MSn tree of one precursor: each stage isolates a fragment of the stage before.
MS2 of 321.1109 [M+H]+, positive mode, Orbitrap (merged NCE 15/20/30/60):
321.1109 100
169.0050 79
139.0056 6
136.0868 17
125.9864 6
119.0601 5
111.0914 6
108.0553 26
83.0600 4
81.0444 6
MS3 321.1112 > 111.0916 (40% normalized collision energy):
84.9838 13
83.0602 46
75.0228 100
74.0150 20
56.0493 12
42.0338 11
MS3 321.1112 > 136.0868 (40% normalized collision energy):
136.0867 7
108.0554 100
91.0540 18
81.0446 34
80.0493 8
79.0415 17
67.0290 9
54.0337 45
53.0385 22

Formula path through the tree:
C15H18ClN4O2+ -(C9H7ClN2O2)-> C6H11N2+
C15H18ClN4O2+ -(C8H8ClNO2)-> C7H10N3+
- Proposed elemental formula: C15H17ClN4O2
- Suggested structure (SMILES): CCn1ncc(C=NNC(=O)c2cc(Cl)ccc2OC)c1C
